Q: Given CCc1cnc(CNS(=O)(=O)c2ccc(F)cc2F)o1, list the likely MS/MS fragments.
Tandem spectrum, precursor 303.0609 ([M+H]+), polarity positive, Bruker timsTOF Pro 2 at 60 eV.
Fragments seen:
mass=63.0234, height=8;
mass=65.0383, height=10;
mass=67.0417, height=57 C4H5N+;
mass=68.0497, height=13 C4H6N+;
mass=80.0498, height=44 C5H6N+;
mass=81.0576, height=8 C5H7N+;
mass=82.0654, height=49 C5H8N+;
mass=83.0491, height=3;
mass=98.0603, height=15 C5H8NO+;
mass=101.0201, height=41;
mass=110.0607, height=86;
mass=113.0200, height=100 C6H3F2+;
mass=125.0681, height=4;
mass=129.0148, height=29;
mass=141.0264, height=4;
mass=176.9804, height=4
